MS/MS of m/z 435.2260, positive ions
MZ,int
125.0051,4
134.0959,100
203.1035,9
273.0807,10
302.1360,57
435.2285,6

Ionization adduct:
[M+H]+
Formula:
C22H26N8O2
How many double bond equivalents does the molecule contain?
14
Inferred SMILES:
Cc1ccc(N2CC(C(=O)N3CCN(c4ncnc5c4nnn5C)CC3)CC2=O)cc1C
MS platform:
Orbitrap ID-X
Which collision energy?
NCE 30
